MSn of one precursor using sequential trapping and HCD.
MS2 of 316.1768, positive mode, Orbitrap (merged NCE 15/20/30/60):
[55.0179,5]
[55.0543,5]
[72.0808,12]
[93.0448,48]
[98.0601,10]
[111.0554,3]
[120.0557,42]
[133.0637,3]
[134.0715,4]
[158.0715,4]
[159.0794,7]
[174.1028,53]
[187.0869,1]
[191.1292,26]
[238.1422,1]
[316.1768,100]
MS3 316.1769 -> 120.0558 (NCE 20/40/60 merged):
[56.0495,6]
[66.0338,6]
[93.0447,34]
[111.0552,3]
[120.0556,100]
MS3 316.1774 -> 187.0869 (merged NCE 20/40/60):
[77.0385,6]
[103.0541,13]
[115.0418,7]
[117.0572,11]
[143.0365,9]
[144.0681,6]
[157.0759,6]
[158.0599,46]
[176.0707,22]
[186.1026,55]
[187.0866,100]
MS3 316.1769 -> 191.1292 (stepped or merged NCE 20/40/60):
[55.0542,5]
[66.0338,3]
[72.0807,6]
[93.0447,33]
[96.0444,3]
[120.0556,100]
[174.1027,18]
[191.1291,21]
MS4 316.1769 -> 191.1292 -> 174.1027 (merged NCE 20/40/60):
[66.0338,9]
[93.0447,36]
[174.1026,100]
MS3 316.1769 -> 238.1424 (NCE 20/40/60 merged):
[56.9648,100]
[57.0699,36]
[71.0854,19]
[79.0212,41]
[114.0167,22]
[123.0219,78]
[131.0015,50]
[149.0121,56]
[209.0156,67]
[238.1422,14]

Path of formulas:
C16H22N5O2+ -(C10H16N2O2)-> C6H6N3+
C16H22N5O2+ -(C6H7NO2)-> C10H15N4+ -(H3N)-> C10H12N3+
ADDUCT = [M+H]+
FORMULA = C16H21N5O2
SMILES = CC(C)C(NC(=O)C1CCCC(=O)N1)c1nnc2ccccn12
